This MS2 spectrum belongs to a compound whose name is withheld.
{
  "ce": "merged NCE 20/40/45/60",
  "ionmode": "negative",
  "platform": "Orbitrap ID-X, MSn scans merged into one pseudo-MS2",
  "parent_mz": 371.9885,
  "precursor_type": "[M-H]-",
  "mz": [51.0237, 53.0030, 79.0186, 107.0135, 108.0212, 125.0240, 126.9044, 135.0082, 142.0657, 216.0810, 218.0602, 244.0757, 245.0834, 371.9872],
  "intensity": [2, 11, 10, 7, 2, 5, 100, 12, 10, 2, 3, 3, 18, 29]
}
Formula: C17H12INO
Groups: ketone, benzene ring
Smiles: O=C(c1ccc(I)cc1)c1c[nH]cc1-c1ccccc1
